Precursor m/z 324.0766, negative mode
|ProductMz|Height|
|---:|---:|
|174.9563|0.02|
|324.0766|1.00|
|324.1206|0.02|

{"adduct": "[M-H]-", "formula": "C15H11F4N3O", "instrument": "Orbitrap ID-X", "collision_energy": "NCE 20"}
